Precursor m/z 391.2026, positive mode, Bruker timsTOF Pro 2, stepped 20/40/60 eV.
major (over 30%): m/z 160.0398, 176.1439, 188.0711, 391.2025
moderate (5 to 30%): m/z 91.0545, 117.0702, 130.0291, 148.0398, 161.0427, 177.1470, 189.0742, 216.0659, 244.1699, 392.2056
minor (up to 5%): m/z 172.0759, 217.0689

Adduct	[M+H]+
Neutral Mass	390.1943
Precursor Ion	C24H27N2O3+
Fragments	244.1699 C16H22NO+, 216.0659 C12H10NO3+, 188.0711 C11H10NO2+, 176.1439 C12H18N+, 160.0398 C9H6NO2+, 148.0398 C8H6NO2+, 130.0291 C8H4NO+, 91.0545 C7H7+
Diagnostic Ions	91.0545 = benzyl/tropylium
Formula	C24H26N2O3
Rdbe	13
Groups	amide, imide, benzene ring, piperidine
Smiles	O=C(CCCN1C(=O)c2ccccc2C1=O)N1CCC(Cc2ccccc2)CC1
